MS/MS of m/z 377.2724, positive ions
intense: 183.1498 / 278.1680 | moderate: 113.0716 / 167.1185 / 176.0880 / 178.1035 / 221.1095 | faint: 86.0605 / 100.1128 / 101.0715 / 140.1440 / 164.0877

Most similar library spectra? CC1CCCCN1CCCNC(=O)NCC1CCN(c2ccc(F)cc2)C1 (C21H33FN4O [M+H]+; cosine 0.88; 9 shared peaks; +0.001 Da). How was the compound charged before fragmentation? [M+H]+. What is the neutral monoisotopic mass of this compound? 376.2638. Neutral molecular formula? C21H33FN4O. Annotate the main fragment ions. 278.1680 C15H21FN3O+, 221.1095 C12H14FN2O+, 183.1498 C10H19N2O+, 178.1035 C11H13FN+, 176.0880 C11H11FN+. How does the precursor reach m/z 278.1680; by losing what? C6H13N. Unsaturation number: 7. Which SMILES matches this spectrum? CC1CCCCN1C(C)CNC(=O)NCC1CCN(c2ccc(F)cc2)C1. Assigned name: 3-{[1-(4-fluorophenyl)pyrrolidin-3-yl]methyl}-1-[2-(2-methylpiperidin-1-yl)propyl]urea. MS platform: Bruker timsTOF Pro 2. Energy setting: 40 eV. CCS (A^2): 186.8.
